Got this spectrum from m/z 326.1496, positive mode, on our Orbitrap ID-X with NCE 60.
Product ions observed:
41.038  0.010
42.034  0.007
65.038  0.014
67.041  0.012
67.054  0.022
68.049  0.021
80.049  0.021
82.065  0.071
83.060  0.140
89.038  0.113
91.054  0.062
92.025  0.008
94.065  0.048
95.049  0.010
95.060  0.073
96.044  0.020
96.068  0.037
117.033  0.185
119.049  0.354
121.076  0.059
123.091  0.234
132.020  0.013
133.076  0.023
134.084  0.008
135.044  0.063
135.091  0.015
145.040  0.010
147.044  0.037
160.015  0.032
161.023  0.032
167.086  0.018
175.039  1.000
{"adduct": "[M+H]+", "neutral_mass": "325.1426", "fragments": "175.039 C10H7O3+; 123.091 C7H11N2+; 119.049 C8H7O+", "formula": "C18H19N3O3", "rdbe": "11", "groups": "amide; methoxy; benzene ring; furan; imidazole", "smiles": "COc1cccc2cc(C(=O)N3CC(Cn4ccnc4C)C3)oc12"}
